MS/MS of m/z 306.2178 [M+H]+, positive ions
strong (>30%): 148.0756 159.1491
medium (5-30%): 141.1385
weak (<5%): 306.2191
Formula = C17H27N3O2
Fragments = 159.1491 C8H19N2O+, 148.0756 C9H10NO+, 141.1385 C8H17N2+
Rdbe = 6
Groups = amide; alcohol; tertiary amine; piperazine
Smiles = CC(C)(O)CN1CCN(C(=O)c2cc3c([nH]2)CCCC3)CC1
Instrument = Orbitrap ID-X
Collision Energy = NCE 30%
